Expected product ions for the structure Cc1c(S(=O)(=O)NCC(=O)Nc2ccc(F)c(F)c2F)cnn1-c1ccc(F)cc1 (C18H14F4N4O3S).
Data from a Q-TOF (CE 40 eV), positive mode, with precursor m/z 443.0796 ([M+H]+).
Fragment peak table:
strong (>30%): 239.029 [C10H8FN2O2S+] 176.074 175.067 [C10H8FN2+] 123.037 122.040
medium (5-30%): 268.055 [C11H11FN3O2S+] 257.040 241.036 191.062 124.056 95.029 [C6H4F+]
weak (<5%): 150.035 [C8H5FNO+]
Collision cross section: 192.0
